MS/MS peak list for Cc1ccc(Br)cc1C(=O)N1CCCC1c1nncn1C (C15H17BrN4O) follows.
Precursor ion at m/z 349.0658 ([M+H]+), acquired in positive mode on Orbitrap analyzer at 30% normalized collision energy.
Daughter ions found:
84.0556 150 C3H6N3+
196.9597 999 C8H6BrO+
266.0178 50 C12H13BrNO+
280.0084 21
349.0658 54 C15H18BrN4O+
